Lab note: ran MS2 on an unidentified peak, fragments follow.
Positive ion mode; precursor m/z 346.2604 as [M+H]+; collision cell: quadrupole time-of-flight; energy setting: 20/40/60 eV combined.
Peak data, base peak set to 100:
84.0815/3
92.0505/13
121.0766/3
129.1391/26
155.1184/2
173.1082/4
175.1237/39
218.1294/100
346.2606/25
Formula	C19H31N5O
Smiles	CN(C)CC1CCN(C(=O)NC2CCN(Cc3ccncc3)CC2)C1
Name	3-[(dimethylamino)methyl]-N-{1-[(pyridin-4-yl)methyl]piperidin-4-yl}pyrrolidine-1-carboxamide
